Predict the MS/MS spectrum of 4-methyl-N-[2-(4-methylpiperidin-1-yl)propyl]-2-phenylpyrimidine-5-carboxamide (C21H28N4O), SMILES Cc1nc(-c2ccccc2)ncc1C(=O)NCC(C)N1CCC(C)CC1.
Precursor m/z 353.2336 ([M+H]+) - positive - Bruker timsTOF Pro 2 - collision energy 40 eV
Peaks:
• 100.112   4 = C6H14N+
• 169.076   6 = C11H9N2+
• 197.072   100 = C12H9N2O+
• 254.129   18 = C15H16N3O+
Collision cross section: 195.9
